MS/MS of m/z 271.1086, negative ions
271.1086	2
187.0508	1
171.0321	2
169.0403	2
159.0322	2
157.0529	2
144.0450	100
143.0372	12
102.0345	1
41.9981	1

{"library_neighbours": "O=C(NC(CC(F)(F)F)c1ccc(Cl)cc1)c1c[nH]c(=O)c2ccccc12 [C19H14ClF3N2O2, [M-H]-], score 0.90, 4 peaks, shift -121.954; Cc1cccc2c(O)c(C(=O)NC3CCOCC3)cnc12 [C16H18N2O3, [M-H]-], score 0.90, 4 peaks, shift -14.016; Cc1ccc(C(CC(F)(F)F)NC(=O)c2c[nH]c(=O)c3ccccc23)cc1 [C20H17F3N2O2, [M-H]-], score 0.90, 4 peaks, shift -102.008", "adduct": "[M-H]-", "formula": "C15H16N2O3", "fragments": "144.0450 C9H6NO-, 143.0372 C9H5NO-", "rdbe": "9", "groups": "amide; benzene ring; pyridine", "smiles": "O=C(NCC1CCCO1)c1c[nH]c2ccccc2c1=O", "instrument": "Orbitrap ID-X", "collision_energy": "NCE 60"}
